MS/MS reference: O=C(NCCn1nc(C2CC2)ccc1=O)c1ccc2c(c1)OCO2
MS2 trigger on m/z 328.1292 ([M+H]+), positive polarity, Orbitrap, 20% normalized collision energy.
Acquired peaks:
149.0233 100 C8H5O3+
162.1027 4 C9H12N3+
163.0866 28 C9H11N2O+
192.0656 97 C10H10NO3+
328.1287 43 C17H18N3O4+
